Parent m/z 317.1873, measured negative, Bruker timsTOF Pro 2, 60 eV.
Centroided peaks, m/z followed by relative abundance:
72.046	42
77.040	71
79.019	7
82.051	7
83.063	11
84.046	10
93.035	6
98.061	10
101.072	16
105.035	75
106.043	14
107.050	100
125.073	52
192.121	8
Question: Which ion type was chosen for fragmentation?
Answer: [M-H]-
Question: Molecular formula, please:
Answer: C18H26N2O3
Question: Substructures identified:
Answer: amide, phenol, alcohol, tertiary amine, benzene ring, piperazine
Question: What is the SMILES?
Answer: CC(O)(CC(=O)N1CCN(Cc2ccc(O)cc2)CC1)C1CC1
